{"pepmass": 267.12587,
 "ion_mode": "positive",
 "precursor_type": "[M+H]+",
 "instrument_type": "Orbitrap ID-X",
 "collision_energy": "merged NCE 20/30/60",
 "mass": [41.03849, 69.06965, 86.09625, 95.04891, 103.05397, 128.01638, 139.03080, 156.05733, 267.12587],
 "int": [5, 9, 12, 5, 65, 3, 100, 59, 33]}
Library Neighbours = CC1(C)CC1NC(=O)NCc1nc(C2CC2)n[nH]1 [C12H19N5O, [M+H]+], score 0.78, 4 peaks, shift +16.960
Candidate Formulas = C14H19ClN2O (0.0 ppm), C10H20FN2O3P (-3.6 ppm), C11H20ClFN2O2 (-4.3 ppm), C12H23FOS2 (+4.4 ppm); 8 CHNOPSFCl formulas within 5 ppm
Formula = C14H19ClN2O
Rdbe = 6
Smiles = O=C(NCCc1cccc(Cl)c1)NCC1CCC1
